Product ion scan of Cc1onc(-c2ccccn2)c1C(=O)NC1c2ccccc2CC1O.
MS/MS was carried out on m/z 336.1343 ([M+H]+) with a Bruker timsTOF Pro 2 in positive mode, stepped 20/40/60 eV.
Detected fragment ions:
77.0397	82	C6H5+
78.0349	228	C5H4N+
79.0551	106	C6H7+
91.0548	64	C7H7+
103.0550	93	C8H7+
105.0707	328	C8H9+
115.0550	121	C9H7+
117.0455	130	C7H5N2+
132.0817	81	C9H10N+
133.0656	797	C9H9O+
145.0404	394	C8H5N2O+
186.0671	266	C10H8N3O+
187.0510	999	C10H7N2O2+
204.0776	530	C10H10N3O2+
318.1246	652	C19H16N3O2+
336.1351	254	C19H18N3O3+
Collision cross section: 178.0
